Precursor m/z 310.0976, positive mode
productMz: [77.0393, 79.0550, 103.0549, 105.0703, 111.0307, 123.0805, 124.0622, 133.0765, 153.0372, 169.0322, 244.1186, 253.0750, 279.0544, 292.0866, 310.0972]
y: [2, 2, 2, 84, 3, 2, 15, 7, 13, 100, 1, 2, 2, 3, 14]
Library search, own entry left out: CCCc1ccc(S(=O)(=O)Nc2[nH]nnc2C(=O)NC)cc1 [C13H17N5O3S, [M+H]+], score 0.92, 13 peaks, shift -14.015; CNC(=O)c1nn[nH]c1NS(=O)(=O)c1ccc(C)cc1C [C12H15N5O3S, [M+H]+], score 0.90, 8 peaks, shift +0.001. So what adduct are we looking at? [M+H]+. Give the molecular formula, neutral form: C12H15N5O3S. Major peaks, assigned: 292.0866 C12H14N5O2S+; 169.0322 C8H9O2S+; 153.0372 C8H9OS+; 124.0622 C4H6N5+; 105.0703 C8H9+. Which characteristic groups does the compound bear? amide; sulfonamide; benzene ring. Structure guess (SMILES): CNC(=O)c1nn[nH]c1NS(=O)(=O)c1ccc(C)c(C)c1. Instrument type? Bruker timsTOF Pro 2. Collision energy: 20 eV. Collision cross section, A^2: 167.1.
